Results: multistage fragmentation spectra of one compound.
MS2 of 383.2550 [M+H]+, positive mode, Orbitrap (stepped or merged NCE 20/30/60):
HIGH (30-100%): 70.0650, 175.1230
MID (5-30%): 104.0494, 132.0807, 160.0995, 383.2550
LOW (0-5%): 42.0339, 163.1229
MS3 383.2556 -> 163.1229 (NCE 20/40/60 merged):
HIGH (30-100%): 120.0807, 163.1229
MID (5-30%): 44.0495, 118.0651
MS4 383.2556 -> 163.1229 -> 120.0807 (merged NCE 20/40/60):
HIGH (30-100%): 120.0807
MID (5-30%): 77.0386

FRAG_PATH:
C21H31N6O+ -(C11H16N4O)-> C10H15N2+ -(C2H5N)-> C8H10N+
Molecular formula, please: C21H30N6O. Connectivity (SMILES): C(CN1CCN(c2ccccc2)CC1)C(=O)N1CC(N)C(c2ccnn2C)C1.
